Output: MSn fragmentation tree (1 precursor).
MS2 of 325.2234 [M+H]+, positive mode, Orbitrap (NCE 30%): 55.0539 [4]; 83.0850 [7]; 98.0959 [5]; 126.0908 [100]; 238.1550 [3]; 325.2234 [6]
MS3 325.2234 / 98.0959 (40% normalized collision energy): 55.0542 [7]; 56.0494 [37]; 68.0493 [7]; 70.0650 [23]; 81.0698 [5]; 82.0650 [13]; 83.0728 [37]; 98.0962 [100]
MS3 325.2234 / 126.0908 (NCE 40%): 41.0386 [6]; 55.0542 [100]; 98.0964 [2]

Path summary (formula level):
C16H29N4O3+, minus C10H17N3O3 gives C6H12N+
C16H29N4O3+, minus C9H17N3O2 gives C7H12NO+
FORMULA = C16H28N4O3
SMILES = O=C(N1CCCCCC1)N1CCN(C(=O)N2CCOCC2)CC1
